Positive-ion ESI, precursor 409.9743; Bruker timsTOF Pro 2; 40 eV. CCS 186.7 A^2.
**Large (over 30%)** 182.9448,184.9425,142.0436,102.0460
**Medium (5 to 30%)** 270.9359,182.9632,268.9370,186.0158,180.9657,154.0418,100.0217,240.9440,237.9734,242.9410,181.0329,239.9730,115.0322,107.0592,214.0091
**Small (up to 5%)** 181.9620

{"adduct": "[M+H]+", "formula": "C14H12BrN5OS2", "smiles": "Brc1ccccc1-c1nnc(CSc2nnc(NC3CC3)s2)o1"}
